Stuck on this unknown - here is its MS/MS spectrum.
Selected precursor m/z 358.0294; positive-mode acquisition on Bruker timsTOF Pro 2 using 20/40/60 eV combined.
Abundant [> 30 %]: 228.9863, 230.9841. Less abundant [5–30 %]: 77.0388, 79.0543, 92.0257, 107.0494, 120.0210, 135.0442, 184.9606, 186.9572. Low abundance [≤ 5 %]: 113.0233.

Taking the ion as [M+H]+, the neutral mass is 358.0294 - 1.0073 = 357.0221 Da.
Elemental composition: C14H16BrNO5, +2.6 ppm, RDBE 7.
Candidate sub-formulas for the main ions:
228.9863 C9H10BrO2+, loss of C5H7NO3
184.9606 C7H6BrO+, loss of C7H11NO4
135.0442 C8H7O2+, loss of C6H10BrNO3
107.0494 C7H7O+, loss of C7H10BrNO4; hydroxybenzyl
77.0388 C6H5+, loss of C8H12BrNO5; phenyl
Substructures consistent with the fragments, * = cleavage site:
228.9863 *Cc1cc(Br)c(OC)c(OC)c1
135.0442 *c1cc(*)c(OC)c(OC)c1
Pretty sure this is 2-{[(3-bromo-4,5-dimethoxyphenyl)methyl]carbamoyl}cyclopropane-1-carboxylic acid, C14H16BrNO5, SMILES COc1cc(CNC(=O)C2CC2C(=O)O)cc(Br)c1OC.
